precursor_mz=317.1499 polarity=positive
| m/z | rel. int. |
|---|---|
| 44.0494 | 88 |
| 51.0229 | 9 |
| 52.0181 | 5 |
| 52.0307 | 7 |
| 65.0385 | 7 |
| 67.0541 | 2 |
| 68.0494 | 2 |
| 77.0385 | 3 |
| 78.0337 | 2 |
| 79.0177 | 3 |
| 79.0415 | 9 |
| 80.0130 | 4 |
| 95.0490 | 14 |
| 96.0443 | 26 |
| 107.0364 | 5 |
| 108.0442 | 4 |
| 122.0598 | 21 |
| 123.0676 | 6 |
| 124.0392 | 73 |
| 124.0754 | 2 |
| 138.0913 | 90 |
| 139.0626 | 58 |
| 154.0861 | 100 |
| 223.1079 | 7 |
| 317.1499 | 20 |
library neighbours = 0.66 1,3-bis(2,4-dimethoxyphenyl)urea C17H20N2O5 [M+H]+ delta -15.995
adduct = [M+H]+
formula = C17H20N2O4
smiles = O(CCNC(=O)Nc1ccc(OC)cc1OC)c1ccccc1
instrument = Orbitrap ID-X, MSn scans merged into one pseudo-MS2
collision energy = NCE 15/20/40/60 merged
